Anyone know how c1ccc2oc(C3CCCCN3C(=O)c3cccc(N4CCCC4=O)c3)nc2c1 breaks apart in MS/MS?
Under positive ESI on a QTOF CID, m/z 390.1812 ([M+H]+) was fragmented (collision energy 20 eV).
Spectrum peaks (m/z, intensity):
188.071 100 C11H10NO2+
257.128 5 C15H17N2O2+
271.144 17 C16H19N2O2+
307.107 5
390.182 71 C23H24N3O3+
CCS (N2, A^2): 191.7
